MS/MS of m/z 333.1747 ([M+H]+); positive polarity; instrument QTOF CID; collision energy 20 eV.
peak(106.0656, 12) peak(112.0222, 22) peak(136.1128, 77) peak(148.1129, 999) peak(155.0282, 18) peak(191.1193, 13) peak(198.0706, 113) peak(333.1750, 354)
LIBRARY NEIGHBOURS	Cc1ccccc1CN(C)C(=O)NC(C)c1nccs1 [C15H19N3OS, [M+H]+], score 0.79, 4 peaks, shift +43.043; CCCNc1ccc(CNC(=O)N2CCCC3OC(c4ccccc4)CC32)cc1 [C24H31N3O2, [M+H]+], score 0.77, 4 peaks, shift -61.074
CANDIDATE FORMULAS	C17H30ClO2P (+0.7 ppm), C17H24N4OS (+1.0 ppm), C16H28O5S (+5.1 ppm); 37 CHNOPSFCl formulas within 10 ppm
FORMULA	C17H24N4OS
SMILES	CCCNc1ccc(CNC(=O)N(C)Cc2scnc2C)cc1
